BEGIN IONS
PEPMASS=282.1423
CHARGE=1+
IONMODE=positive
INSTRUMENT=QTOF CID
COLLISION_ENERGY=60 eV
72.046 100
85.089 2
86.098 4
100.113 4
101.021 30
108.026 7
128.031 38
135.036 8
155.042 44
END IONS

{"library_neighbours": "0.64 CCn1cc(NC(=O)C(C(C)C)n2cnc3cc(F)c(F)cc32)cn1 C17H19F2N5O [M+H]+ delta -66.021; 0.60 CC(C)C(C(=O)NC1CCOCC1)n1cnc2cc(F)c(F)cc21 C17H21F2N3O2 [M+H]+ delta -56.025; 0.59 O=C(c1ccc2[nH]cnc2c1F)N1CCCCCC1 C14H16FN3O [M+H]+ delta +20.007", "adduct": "[M+H]+", "formula": "C14H17F2N3O", "smiles": "CC(C)C(C(=O)N(C)C)n1cnc2cc(F)c(F)cc21", "name": "2-(5,6-difluoro-1H-1,3-benzodiazol-1-yl)-N,N,3-trimethylbutanamide"}
